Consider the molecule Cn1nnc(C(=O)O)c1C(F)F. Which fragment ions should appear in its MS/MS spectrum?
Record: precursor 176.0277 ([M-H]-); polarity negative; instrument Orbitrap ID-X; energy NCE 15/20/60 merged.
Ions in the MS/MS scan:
    40.019: 4
    50.003: 18
    54.998: 2
    57.014: 14
    64.019: 7
    69.002: 5
    75.005: 5
    89.008: 5
    92.032: 3
    112.031: 4 (C4H3FN3-)
    132.038: 100 (C4H4F2N3-)
    176.028: 10 (C5H4F2N3O2-)
